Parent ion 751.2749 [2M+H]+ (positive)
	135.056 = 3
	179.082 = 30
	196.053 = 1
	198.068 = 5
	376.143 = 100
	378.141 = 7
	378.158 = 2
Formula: C19H22ClN3O3
Smiles: COc1cc2c(cc1Cl)CN(C(=O)c1n[nH]c3c1CC(C)OC3C)CC2
Instrument: Bruker timsTOF Pro 2
Collision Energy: 20/40/60 eV combined
Ccs: 278.6
